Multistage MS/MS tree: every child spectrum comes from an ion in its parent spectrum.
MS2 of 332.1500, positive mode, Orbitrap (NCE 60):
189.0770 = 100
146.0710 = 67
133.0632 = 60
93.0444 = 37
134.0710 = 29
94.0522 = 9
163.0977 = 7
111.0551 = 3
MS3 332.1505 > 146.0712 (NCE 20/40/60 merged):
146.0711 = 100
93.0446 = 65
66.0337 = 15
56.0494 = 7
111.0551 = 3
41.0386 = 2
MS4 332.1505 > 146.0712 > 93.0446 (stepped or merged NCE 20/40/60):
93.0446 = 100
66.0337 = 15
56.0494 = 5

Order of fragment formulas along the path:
C19H18N5O+ -(C11H10N2O)-> C8H8N3+ -(C3H3N)-> C5H5N2+
Which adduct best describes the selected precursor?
[M+H]+
What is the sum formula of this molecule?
C19H17N5O
What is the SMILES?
O=C(NCCc1nnc2ccccn12)Nc1cccc2ccccc12
